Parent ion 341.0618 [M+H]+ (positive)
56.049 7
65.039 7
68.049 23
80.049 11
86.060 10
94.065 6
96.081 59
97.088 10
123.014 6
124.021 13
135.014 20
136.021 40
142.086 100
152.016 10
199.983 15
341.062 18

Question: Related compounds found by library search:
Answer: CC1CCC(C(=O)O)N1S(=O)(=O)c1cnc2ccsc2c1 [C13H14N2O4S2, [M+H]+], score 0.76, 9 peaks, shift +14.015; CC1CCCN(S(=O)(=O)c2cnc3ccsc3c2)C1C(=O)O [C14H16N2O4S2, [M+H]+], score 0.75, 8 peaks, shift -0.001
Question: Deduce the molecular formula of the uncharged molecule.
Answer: C14H16N2O4S2
Question: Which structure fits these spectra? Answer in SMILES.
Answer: CCC1C(C(=O)O)CCN1S(=O)(=O)c1cnc2ccsc2c1
Question: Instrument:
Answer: Orbitrap ID-X, MSn scans merged into one pseudo-MS2
Question: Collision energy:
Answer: NCE 20/30/40/60 merged
